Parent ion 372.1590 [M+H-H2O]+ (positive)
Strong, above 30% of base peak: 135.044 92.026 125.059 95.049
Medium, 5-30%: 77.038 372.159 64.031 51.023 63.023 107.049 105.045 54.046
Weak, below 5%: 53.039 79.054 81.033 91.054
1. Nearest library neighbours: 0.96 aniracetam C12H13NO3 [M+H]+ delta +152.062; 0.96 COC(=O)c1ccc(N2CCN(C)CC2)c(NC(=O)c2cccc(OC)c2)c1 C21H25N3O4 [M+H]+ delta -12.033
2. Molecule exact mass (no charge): 389.1627
3. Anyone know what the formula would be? C24H23NO4
4. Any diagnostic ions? 135.044 = methylenedioxybenzyl or methoxybenzoyl, 77.038 = phenyl
5. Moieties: amide; ketone; methoxy; benzene ring
6. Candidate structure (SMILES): CCC(Oc1cccc(NC(=O)c2cccc(OC)c2)c1)C(=O)c1ccccc1
7. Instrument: Orbitrap ID-X, MSn scans merged into one pseudo-MS2
8. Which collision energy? NCE 20/30/40/60 merged
